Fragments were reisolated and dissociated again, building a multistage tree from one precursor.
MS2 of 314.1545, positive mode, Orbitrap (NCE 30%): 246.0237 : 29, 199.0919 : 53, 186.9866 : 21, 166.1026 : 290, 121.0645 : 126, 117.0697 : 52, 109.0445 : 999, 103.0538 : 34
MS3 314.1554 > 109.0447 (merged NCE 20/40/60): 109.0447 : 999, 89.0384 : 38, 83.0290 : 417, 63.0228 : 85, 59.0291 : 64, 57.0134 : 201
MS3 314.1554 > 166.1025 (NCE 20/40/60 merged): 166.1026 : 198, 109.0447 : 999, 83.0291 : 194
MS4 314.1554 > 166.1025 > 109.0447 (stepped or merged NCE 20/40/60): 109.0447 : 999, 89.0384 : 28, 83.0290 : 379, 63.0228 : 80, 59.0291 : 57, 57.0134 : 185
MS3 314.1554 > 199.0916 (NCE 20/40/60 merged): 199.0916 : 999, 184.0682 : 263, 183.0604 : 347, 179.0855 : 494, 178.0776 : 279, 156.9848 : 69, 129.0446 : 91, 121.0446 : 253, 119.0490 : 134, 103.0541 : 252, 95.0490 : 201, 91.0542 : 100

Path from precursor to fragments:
C19H21FNO2+ -(C12H15NO2)-> C7H6F+
C19H21FNO2+ -(C9H8O2)-> C10H13FN+ -(C3H7N)-> C7H6F+
Question: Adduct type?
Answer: [M+H]+
Question: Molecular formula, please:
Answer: C19H20FNO2
Question: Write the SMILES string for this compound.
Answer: O=C(C(CO)c1ccccc1)N(Cc1ccccc1F)C1CC1
